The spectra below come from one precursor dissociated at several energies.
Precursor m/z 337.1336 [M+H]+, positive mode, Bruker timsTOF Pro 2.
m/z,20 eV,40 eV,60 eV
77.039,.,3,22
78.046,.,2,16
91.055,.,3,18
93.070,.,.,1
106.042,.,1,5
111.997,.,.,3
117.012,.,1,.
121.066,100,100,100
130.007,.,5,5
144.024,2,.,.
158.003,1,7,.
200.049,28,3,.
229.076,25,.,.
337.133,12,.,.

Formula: C15H20N4O3S
Smiles: CCCn1c(SCC(=O)NCc2ccc(OC)cc2)n[nH]c1=O
Name: N-[(4-methoxyphenyl)methyl]-2-[(5-oxo-4-propyl-4,5-dihydro-1H-1,2,4-triazol-3-yl)sulfanyl]acetamide
